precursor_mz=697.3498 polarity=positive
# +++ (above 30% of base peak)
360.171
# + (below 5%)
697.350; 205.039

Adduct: [2M+Na]+
Formula: C17H24FN3O3
Smiles: COc1ccnc(CNC(=O)N2CCC3(O)CCCCC3C2)c1F
Instrument: Bruker timsTOF Pro 2
Collision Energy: stepped 20/40/60 eV
Ccs: 260.7
